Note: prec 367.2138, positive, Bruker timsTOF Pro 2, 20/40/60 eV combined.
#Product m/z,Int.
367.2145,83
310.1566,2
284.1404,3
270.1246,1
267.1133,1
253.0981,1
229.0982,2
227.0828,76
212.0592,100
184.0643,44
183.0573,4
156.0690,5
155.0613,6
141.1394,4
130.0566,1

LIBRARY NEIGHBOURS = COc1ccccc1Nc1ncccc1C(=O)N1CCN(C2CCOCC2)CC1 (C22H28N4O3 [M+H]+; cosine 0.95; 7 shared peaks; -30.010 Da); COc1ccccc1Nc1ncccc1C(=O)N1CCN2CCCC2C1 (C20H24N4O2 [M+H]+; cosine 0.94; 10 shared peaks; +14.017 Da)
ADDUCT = [M+H]+
CANDIDATE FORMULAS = C21H26N4O2 (+2.6 ppm), C17H22N10 (+9.9 ppm), C21H31FO2S (+10.0 ppm); 41 CHNOPSFCl formulas within 10 ppm
FORMULA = C21H26N4O2
FRAGMENTS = 227.0828 C13H11N2O2+; 212.0592 C12H8N2O2+; 184.0643 C11H8N2O+
GROUPS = amide; methoxy; tertiary amine; aniline nitrogen; benzene ring; pyridine
SMILES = COc1ccccc1Nc1ncccc1C(=O)N1CCCN(C2CC2)CC1
